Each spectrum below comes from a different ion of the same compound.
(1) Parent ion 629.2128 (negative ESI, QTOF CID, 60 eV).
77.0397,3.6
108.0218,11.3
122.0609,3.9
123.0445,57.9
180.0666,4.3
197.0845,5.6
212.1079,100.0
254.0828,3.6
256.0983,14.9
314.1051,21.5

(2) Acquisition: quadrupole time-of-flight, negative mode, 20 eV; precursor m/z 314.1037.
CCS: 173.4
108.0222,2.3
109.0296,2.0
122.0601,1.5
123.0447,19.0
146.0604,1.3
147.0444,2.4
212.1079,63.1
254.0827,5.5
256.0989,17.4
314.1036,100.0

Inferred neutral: 315.1100 from 629.2128 as [2M-H]-, 315.1110 from 314.1037 as [M-H]-
Proposed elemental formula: C17H17NO5
Dominant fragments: from the [M-H]- precursor, 256.0989 C15H14NO3-, 254.0827 C15H12NO3-, 212.1079 C14H14NO-, 123.0447 C7H7O2-
Please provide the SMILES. COc1cccc(OCC(=O)NCc2cccc(C(=O)O)c2)c1
